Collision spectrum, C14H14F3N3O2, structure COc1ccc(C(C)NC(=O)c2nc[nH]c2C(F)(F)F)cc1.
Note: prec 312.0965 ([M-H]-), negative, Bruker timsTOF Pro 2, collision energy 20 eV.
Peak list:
135.018 7
237.055 34
252.078 25
272.085 4
292.091 52
312.097 100
CCS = 173.6
